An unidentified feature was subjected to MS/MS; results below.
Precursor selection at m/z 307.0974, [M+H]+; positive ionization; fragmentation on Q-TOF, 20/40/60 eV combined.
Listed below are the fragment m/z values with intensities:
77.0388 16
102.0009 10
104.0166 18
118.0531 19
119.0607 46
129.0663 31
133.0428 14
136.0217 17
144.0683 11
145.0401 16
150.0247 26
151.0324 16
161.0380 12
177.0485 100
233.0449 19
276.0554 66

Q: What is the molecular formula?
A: C12H14N6O2S
Q: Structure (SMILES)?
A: CC(Sc1nnnn1-c1ccccc1)C(=O)NC(=O)NC
